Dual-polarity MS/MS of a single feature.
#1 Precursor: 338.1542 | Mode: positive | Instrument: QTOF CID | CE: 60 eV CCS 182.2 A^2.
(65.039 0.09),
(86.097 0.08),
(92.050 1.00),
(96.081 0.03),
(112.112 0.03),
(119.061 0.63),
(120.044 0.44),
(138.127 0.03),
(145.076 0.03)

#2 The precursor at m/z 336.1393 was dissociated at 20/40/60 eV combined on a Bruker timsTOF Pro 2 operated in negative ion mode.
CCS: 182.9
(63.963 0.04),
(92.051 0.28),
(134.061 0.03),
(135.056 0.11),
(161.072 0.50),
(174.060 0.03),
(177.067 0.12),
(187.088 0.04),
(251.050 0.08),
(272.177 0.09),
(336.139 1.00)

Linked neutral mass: 337.1469 from 338.1542 as [M+H]+, 337.1466 from 336.1393 as [M-H]-
{"formula": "C16H23N3O3S", "fragments": "from the [M+H]+ precursor, 120.044 C7H6NO+; 119.061 C7H7N2+; 92.050 C6H6N+; 86.097 C5H12N+; 65.039 C5H5+", "smiles": "Cc1ccc(C(=O)NC2CS(=O)(=O)CC2N2CCCCC2)cn1"}
